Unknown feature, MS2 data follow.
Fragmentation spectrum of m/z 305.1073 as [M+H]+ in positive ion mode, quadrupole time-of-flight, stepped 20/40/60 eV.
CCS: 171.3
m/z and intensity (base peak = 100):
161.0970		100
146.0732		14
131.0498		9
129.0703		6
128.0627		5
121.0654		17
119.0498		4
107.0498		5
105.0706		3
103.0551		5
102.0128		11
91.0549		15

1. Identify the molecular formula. C14H16N4O2S
2. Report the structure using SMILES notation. COc1ccc(C(NC(=O)Nc2cnns2)C2CC2)cc1
